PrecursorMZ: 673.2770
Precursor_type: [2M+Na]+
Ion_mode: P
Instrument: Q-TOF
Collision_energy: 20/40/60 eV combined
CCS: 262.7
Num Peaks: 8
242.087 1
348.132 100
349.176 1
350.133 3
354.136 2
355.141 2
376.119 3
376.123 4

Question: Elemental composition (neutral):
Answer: C18H19N3O3
Question: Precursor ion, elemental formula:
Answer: C36H38N6NaO6+
